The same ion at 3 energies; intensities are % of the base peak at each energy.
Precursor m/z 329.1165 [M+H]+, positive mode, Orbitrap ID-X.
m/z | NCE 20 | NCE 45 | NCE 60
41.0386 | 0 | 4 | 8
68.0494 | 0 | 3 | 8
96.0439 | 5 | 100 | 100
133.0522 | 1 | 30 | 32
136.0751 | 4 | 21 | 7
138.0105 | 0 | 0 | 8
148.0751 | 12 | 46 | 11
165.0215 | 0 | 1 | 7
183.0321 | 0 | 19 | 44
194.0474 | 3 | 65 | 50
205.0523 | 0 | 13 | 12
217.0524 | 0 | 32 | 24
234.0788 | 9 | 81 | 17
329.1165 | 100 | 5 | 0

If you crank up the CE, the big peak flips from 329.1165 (C17H18ClN4O+) to 96.0439 (C5H6NO+).
Question: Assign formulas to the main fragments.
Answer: 234.0788 C12H13ClN3+; 217.0524 C12H10ClN2+; 205.0523 C11H10ClN2+; 194.0474 C9H9ClN3+; 148.0751 C9H10NO+; 136.0751 C8H10NO+; 96.0439 C5H6NO+
Question: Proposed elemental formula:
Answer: C17H17ClN4O
Question: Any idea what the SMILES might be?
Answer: Cc1nc(N2CC(COc3cccnc3)C2)c(C#N)c(C)c1Cl
